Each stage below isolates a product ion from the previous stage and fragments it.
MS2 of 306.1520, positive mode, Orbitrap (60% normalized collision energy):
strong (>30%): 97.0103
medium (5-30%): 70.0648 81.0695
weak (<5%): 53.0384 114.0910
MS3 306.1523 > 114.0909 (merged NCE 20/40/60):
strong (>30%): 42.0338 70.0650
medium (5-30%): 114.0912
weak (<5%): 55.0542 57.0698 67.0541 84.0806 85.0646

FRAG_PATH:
C17H24NO2S+ -(C11H12OS)-> C6H12NO+
- Determine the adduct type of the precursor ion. [M+H]+
- Formula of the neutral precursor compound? C17H23NO2S
- 2D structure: O=C(C1CC=CCC1)N(Cc1cccs1)C1CCOCC1
